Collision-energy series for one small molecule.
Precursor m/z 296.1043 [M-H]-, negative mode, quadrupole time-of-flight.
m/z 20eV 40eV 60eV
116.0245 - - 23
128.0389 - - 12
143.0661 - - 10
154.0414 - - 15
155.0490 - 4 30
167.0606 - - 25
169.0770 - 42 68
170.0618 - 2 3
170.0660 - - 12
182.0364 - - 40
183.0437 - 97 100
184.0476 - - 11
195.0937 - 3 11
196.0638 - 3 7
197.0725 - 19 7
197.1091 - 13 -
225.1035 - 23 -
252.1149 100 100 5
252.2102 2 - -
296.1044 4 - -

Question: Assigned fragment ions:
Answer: 252.1149 C15H14N3O-, 197.0725 C12H9N2O-, 182.0364 C10H4N3O-, 169.0770 C11H9N2-, 167.0606 C11H7N2-, 154.0414 C9H4N3-, 116.0245 C6H2N3-
Question: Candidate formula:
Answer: C16H15N3O3
Question: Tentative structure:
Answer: O=C(O)c1cc(-c2ccco2)nc2c1cnn2C1CCCC1
